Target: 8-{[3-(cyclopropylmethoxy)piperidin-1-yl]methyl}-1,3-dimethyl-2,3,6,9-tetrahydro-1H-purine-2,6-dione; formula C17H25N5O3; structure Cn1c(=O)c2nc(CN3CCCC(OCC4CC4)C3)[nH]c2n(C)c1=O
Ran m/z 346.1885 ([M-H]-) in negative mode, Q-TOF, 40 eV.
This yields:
177.0418 (33), 192.0652 (100), 220.0843 (6), 274.1302 (4), 289.1666 (3), 346.1893 (38)
Collision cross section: 187.0
